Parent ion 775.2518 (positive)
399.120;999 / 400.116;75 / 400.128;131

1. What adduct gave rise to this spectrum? [2M+Na]+
2. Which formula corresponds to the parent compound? C16H20N6O3S
3. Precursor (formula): C32H40N12NaO6S2+
4. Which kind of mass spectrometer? Bruker timsTOF Pro 2
5. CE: 20/40/60 eV combined
6. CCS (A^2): 272.4
